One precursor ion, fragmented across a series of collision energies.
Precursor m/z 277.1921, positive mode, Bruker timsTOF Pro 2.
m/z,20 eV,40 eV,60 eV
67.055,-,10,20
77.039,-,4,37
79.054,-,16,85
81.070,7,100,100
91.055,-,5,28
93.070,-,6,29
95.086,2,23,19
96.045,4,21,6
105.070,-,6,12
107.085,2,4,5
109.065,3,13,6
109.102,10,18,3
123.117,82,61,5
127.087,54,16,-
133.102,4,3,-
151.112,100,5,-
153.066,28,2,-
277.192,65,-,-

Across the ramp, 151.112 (C10H15O+) is the base peak at the low end and 81.070 (C6H9+) at the high end.
Q: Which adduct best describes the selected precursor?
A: [M+H]+
Q: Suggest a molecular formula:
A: C16H24N2O2
Q: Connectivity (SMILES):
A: CC(C)=CC1C(C(=O)N(C)Cc2cc(C)on2)C1(C)C
